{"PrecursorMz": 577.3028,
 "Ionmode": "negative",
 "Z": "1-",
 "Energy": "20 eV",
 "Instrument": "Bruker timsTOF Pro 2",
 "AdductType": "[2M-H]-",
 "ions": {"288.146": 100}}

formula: C14H19N5O2
fragments: 288.146 C14H18N5O2-
